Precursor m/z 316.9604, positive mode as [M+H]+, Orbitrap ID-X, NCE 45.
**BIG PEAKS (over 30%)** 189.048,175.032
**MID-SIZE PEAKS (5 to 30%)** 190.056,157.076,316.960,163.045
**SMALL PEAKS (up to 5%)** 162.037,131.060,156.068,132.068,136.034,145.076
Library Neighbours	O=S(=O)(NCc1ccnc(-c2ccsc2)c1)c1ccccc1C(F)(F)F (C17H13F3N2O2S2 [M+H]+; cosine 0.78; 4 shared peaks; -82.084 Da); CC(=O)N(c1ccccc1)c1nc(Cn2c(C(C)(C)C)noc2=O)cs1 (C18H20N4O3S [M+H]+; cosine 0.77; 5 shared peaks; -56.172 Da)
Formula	C10H9IN2S
Fragments	190.056 C10H10N2S+; 189.048 C10H9N2S+; 175.032 C9H7N2S+
Neutral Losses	I (an iodine radical) to 190.056; HI (hydrogen iodide) to 189.048
Smiles	Cc1sc(C)c(-c2ccncn2)c1I
